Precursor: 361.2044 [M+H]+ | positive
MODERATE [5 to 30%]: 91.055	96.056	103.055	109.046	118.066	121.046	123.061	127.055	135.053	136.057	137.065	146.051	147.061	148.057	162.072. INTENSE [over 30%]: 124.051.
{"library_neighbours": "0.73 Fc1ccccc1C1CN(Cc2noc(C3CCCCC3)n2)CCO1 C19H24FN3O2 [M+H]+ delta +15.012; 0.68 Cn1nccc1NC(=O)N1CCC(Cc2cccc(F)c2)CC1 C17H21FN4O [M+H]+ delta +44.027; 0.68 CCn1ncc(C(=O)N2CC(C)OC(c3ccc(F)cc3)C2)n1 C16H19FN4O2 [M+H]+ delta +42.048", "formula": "C19H25FN4O2", "fragments": "148.057 C9H7FN+, 147.061 C10H8F+, 137.065 C8H8FN+, 136.057 C8H7FN+, 109.046 C7H6F+", "groups": "urea, benzene ring, morpholine, pyrazole, aryl fluoride", "smiles": "CCC(C)n1nc(NC(=O)N2CCOC(c3ccc(F)cc3)C2)cc1C", "instrument": "Bruker timsTOF Pro 2", "collision_energy": "60 eV", "ccs": "193.9"}
